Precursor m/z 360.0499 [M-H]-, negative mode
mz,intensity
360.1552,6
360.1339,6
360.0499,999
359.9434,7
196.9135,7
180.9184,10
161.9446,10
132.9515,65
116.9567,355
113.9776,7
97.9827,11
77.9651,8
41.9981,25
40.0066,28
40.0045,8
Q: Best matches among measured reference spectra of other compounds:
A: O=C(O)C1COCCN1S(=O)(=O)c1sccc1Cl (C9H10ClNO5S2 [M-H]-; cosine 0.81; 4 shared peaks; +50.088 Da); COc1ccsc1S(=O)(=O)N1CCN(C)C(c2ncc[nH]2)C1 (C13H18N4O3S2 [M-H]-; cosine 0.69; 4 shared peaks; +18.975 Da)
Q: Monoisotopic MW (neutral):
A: 361.0573
Q: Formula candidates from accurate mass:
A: C12H16Cl2F3N3O2 (0.0 ppm), C15H20ClNO3S2 (-0.4 ppm), C13H20Cl2F2NO2P (-1.4 ppm), C10H21Cl2N5OS2 (+2.0 ppm), C9H15F3N5O3PS (-3.8 ppm); 61 CHNOPSFCl formulas within 5 ppm
Q: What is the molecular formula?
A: C15H20ClNO3S2
Q: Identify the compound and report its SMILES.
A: c1cc(Cl)c(S(=O)(=O)NC(=O)C2CCC3CCCCC3C2)s1
Q: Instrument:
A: Orbitrap ID-X
Q: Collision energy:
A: merged NCE 20/45/60
